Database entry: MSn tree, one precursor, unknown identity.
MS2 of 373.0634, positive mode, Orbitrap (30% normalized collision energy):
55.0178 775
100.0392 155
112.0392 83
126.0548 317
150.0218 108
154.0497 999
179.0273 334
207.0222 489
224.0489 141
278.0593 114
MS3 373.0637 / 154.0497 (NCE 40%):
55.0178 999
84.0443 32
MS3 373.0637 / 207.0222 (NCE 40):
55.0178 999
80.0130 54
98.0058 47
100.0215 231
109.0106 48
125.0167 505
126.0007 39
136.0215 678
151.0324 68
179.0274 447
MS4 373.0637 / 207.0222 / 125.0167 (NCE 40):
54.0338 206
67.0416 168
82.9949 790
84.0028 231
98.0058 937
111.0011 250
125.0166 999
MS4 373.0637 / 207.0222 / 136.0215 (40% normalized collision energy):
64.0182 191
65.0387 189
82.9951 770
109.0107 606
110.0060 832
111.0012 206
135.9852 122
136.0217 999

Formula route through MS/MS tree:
C13H17N4O5S2+, minus C4H10N2O3S gives C9H7N2O2S+, minus C4H2O2 gives C5H5N2S+
1. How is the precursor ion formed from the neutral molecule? [M+H]+
2. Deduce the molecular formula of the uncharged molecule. C13H16N4O5S2
3. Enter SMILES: C(Cc1nc(-c2ccsc2)no1)C(=O)NCCC(=O)NS(C)(=O)=O
